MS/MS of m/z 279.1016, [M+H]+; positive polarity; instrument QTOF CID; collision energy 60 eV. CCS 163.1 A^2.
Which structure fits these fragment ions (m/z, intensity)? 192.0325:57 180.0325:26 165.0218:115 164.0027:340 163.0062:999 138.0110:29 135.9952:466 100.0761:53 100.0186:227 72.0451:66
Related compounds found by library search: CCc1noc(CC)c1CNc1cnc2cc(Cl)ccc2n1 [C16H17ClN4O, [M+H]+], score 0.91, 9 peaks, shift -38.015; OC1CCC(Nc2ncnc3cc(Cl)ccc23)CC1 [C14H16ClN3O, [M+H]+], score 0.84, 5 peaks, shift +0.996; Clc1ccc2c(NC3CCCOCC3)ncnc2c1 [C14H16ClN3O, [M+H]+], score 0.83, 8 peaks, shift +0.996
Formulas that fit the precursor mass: C6H14F4N6S (+2.3 ppm), C13H15ClN4O (+3.2 ppm), C11H19O6P (+8.6 ppm), C16H13F3O (+8.9 ppm); 34 CHNOPSFCl formulas within 10 ppm
Which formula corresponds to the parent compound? C13H15ClN4O
DBE: 8
State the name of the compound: 3-[(6-chloroquinoxalin-2-yl)amino]-N,N-dimethylpropanamide
Structural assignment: CN(C)C(=O)CCNc1cnc2cc(Cl)ccc2n1
